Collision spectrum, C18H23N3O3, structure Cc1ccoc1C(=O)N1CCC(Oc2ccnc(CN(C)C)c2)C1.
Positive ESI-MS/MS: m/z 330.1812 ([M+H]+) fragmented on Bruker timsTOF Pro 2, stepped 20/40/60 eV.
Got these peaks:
330.1820 [70] = C18H24N3O3+
178.0868 [15] = C10H12NO2+
153.1029 [61] = C8H13N2O+
151.0872 [2] = C8H11N2O+
109.0289 [100] = C6H5O2+
108.0447 [3] = C6H6NO+
96.0449 [9] = C5H6NO+
81.0335 [2] = C5H5O+
Ion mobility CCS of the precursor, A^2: 169.7
